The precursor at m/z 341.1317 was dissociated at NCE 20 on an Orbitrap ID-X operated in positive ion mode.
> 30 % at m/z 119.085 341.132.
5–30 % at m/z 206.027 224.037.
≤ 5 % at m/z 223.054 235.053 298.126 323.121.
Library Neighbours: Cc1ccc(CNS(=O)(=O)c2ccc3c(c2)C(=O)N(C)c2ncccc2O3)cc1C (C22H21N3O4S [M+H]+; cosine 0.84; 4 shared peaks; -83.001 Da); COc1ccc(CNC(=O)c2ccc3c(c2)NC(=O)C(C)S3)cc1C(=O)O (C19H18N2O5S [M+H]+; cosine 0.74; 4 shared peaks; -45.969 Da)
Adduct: [M+H]+
Neutral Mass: 340.1245
Candidate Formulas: C19H20N2O2S (-0.4 ppm), C17H14F2N6 (-1.1 ppm), C14H21ClN6S (+2.1 ppm), C13H26Cl2N4S (-3.2 ppm); 33 CHNOPSFCl formulas within 5 ppm
Formula: C19H20N2O2S
Rdbe: 11
Smiles: Cc1ccc(C)c(CNC(=O)c2c(C)sc3ccn(C)c(=O)c23)c1
Name: N-[(2,5-DIMETHYLPHENYL)METHYL]-2,5-DIMETHYL-4-OXO-4H,5H-THIENO[3,2-C]PYRIDINE-3-CARBOXAMIDE
